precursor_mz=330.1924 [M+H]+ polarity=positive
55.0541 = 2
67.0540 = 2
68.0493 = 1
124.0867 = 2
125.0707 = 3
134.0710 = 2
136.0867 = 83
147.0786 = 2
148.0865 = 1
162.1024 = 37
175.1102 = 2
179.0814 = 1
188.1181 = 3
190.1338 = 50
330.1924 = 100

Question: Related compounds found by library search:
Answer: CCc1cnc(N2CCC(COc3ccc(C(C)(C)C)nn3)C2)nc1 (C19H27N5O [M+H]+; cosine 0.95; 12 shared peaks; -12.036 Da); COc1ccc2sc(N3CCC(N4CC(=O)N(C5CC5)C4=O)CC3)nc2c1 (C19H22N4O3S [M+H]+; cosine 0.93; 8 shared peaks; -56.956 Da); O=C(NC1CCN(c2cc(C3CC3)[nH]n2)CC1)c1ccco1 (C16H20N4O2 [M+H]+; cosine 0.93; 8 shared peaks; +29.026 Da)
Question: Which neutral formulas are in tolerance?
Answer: C17H23N5O2 (-0.2 ppm), C11H29Cl2N7 (-3.1 ppm), C16H27NO6 (+3.9 ppm); 13 CHNOPSFCl formulas within 5 ppm
Question: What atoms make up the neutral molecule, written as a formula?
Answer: C17H23N5O2
Question: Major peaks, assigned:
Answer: 190.1338 C11H16N3+; 162.1024 C9H12N3+; 136.0867 C7H10N3+
Question: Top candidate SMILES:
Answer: CCc1cnc(N2CCC(N3CC(=O)N(C4CC4)C3=O)CC2)nc1
Question: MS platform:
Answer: Orbitrap ID-X
Question: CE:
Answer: NCE 20/45/60 merged
